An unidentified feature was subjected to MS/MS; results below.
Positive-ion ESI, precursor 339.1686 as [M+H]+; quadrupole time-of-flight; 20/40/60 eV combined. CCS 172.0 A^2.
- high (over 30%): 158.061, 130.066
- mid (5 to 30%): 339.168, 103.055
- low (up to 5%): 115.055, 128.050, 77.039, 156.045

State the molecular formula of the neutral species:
C18H21F3N2O
Record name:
3-{[2-propyl-2-(trifluoromethyl)pyrrolidin-1-yl]methyl}-1,2-dihydroquinolin-2-one
Annotation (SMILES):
CCCC1(C(F)(F)F)CCCN1Cc1cc2ccccc2[nH]c1=O
